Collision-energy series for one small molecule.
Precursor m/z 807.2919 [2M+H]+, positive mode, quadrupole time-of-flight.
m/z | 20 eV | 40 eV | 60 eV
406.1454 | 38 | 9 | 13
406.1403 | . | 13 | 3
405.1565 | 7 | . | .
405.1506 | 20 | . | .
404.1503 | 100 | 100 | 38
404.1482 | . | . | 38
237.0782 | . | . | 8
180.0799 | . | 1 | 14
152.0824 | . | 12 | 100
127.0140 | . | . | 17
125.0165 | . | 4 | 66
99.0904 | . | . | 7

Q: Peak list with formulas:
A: 404.1482 C19H23ClN5O3+, 152.0824 C7H10N3O+, 125.0165 C7H6Cl+
Q: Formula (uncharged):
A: C19H22ClN5O3
Q: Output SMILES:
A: O=C(Cn1nc2n(c1=O)CCCC2)N1CCN(Cc2ccc(Cl)cc2)C(=O)C1
